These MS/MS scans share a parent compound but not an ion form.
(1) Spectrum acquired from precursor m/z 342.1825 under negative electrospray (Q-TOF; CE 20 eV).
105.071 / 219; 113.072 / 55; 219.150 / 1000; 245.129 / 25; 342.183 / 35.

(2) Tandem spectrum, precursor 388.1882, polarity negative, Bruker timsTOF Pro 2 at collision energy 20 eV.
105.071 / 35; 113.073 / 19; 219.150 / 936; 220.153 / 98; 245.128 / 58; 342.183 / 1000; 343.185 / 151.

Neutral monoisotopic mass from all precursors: 343.1898 from 342.1825 as [M-H]-; 343.1900 from 388.1882 as [M+HCOO]-.
formula: C19H25N3O3
fragments: from the [M-H]- precursor, 219.150 C13H19N2O-; 113.072 C5H9N2O-; 105.071 C8H9-
smiles: Cc1ccccc1CC(C)(C)NC(=O)CNC(=O)NCc1ccco1
